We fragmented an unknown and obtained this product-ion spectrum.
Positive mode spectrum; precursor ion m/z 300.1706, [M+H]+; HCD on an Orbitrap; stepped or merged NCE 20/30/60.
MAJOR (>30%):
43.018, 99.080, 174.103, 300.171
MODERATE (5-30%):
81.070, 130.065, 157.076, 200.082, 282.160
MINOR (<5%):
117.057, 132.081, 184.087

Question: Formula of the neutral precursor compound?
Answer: C17H21N3O2
Question: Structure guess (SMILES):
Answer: Cc1cn(-c2ccccc2)nc1NC(=O)C1OC(C)CC1C
